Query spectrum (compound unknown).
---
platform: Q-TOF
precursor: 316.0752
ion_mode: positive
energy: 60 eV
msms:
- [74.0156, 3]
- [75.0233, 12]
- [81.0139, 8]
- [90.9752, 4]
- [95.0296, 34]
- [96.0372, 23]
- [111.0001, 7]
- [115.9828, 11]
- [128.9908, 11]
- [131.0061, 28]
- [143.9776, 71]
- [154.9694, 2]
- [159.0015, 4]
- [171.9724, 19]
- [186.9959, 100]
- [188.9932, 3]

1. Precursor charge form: [M+H]+
2. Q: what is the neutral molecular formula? C14H15ClFNO4
3. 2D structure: COc1cc(F)c(C(=O)N2CCCC(C(=O)O)C2)c(Cl)c1
